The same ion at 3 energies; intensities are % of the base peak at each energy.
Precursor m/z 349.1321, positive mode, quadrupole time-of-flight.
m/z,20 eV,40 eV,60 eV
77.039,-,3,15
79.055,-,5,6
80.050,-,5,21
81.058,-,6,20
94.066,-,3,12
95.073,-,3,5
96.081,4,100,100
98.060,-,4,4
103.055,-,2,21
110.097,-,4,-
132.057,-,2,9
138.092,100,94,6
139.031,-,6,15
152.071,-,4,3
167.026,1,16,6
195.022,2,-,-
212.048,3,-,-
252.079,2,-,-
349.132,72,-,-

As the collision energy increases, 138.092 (C8H12NO+) gives way to 96.081 (C6H10N+) as the dominant ion.
What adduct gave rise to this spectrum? [M+H]+. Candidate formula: C18H21ClN2O3. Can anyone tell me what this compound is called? 6-chloro-N-[2-(3,5-dimethyl-1,2-oxazol-4-yl)propan-2-yl]-3,4-dihydro-2H-1-benzopyran-3-carboxamide. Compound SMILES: Cc1noc(C)c1C(C)(C)NC(=O)C1COc2ccc(Cl)cc2C1.
